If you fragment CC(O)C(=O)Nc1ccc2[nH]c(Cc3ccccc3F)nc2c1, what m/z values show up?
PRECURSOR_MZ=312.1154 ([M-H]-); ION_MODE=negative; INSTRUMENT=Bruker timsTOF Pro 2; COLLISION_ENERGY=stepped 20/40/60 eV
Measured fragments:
ABUNDANT (above 30% of base peak)	220.088 [C14H10N3-] 292.109 [C17H14N3O2-] 312.115 [C17H15FN3O2-]
LESS ABUNDANT (5-30%)	205.077 [C14H9N2-] 219.080 230.072 [C15H8N3-] 240.094 [C14H11FN3-]
LOW ABUNDANCE (below 5%)	246.066 [C15H8N3O-] 248.083 [C15H10N3O-]
